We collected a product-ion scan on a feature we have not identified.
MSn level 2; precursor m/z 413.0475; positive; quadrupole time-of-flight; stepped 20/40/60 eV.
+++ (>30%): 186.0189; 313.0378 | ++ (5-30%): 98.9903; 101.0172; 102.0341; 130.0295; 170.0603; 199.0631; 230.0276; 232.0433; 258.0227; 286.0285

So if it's [M+H]+, the molecule itself is 413.0475 - 1.0073 = 412.0402 Da.
Elemental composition C19H13ClN4O3S (+1.3 ppm, RDBE 15), picked from 283 formulas within 10 ppm.
So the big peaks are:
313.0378 C16H10ClN2O3+, loss of C3H4N2S
286.0285 C13H8N3O3S+, loss of C6H6ClN
186.0189 C10H4NO3+, loss of C9H10ClN3S
130.0295 C8H4NO+, loss of C11H10ClN3O2S
102.0341 C7H4N+, loss of C12H10ClN3O3S
101.0172 C3H5N2S+, loss of C16H9ClN2O3
Substructure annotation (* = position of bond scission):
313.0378 *C(=O)Nc1c(C(=O)Nc2cccc(Cl)c2)oc2ccccc12
286.0285 *C(=O)c1oc2ccccc2c1NC(=O)c1snnc1C
186.0189 *C(=O)Nc1c(C(*)=O)oc2ccccc12
130.0295 *Nc1c(*)oc2ccccc12
The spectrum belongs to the C19H13ClN4O3S compound Cc1nnsc1C(=O)Nc1c(C(=O)Nc2cccc(Cl)c2)oc2ccccc12.
